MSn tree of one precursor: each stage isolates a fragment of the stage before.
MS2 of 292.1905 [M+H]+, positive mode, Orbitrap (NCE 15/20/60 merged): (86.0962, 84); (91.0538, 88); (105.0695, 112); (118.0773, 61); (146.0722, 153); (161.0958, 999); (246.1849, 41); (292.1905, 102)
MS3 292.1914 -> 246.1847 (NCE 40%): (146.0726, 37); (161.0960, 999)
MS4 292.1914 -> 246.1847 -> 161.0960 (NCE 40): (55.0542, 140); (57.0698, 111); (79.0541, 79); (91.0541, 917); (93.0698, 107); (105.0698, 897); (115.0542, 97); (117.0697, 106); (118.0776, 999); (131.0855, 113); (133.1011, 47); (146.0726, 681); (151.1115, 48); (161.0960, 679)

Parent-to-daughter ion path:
C17H26NO3+ -(CH2O2)-> C16H24NO+ -(C5H11N)-> C11H13O+
Formula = C17H25NO3
Smiles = CC(C)CC(NC(=O)c1ccc(C(C)(C)C)cc1)C(=O)O
